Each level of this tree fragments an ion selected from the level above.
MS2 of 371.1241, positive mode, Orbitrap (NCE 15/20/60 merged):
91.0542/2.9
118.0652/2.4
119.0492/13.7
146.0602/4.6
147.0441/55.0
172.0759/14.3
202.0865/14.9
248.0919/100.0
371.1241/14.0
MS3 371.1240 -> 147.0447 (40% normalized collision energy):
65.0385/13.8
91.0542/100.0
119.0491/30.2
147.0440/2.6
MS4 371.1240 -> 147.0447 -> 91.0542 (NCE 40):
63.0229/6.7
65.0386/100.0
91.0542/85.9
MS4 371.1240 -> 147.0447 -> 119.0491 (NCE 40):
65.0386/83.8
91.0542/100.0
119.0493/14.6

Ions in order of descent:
C19H19N2O6+ -(C10H12N2O4)-> C9H7O2+ -(C2O2)-> C7H7+
C19H19N2O6+ -(C10H12N2O4)-> C9H7O2+ -(CO)-> C8H7O+
What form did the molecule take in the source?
[M]+
Q: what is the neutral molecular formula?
C19H19N2O6+
Compound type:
Organic acids and derivatives > Carboxylic acids and derivatives > Amino acids, peptides, and analogues
Proposed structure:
O=C(C=Cc1ccc(O)cc1)NC(CC[n+]1cccc(C(=O)O)c1)C(=O)O
